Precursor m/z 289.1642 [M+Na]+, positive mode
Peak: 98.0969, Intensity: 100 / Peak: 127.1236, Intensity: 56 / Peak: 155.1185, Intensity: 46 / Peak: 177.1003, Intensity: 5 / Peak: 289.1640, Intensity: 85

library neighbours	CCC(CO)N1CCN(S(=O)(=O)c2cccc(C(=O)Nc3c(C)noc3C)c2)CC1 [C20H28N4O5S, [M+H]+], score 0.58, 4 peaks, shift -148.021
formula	C13H22N4O2
precursor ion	C13H22N4NaO2+
fragments	177.1003 C8H14N2NaO+, 155.1185 C8H15N2O+, 127.1236 C7H15N2+, 98.0969 C6H12N+
smiles	CCCc1nc(CN(C)C2(C(N)=O)CCCC2)no1
instrument	Bruker timsTOF Pro 2
collision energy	20 eV
ccs	169.2
